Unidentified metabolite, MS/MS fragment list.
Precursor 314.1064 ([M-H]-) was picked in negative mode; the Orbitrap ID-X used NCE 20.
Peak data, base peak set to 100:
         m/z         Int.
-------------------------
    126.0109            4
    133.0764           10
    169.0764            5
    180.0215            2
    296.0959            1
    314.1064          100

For [M-H]- the neutral molecule weighs 314.1064 + 1.0073 = 315.1137.
Candidate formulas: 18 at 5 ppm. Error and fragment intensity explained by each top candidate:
C16H18N3O2P 0.0 ppm, 100%
C17H18ClN3O -0.5 ppm, 100%
C12H15F2N5O3 -2.0 ppm, 100%
No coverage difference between C17H18ClN3O and C16H18N3O2P was observed; formula = C17H18ClN3O (-0.5 ppm, RDBE 10).
Key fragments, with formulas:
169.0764 C11H9N2-, loss of C6H8ClNO
133.0764 C8H9N2-, loss of C9H8ClNO
126.0109 C6H5ClN-, loss of C11H12N2O
Structure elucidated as CC(=NNC(=O)C(C)Nc1cccc(Cl)c1)c1ccccc1; its formula is C17H18ClN3O.
